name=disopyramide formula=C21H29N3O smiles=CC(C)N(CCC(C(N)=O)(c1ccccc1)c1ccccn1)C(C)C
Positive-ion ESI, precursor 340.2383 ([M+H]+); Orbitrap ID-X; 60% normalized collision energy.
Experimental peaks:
[195.1045,100] C14H13N+,[194.0967,85] C14H12N+,[118.0650,8] C8H8N+,[221.1079,5] C15H13N2+,[239.1187,4] C15H15N2O+,[167.0731,2] C12H9N+,[196.1123,2] C14H14N+
